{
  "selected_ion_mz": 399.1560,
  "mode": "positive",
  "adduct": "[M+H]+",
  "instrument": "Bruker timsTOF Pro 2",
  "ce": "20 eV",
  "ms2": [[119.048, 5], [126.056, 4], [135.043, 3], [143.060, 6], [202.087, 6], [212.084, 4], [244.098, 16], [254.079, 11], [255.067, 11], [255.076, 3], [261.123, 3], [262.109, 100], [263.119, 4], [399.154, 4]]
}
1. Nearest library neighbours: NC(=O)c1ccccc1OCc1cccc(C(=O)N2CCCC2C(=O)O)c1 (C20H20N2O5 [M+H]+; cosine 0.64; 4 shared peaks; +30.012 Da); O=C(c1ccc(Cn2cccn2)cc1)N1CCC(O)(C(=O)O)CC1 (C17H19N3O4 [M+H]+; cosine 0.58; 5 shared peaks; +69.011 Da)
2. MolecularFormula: C21H22N2O6
3. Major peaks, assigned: 263.119 C17H15N2O+; 262.109 C14H16NO4+; 244.098 C14H14NO3+; 212.084 C14H12O2+; 202.087 C12H12NO2+; 126.056 C6H8NO2+
4. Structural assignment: O=C(O)CC1CN(C(=O)c2cccc(COc3ccccc3C(N)=O)c2)CCO1
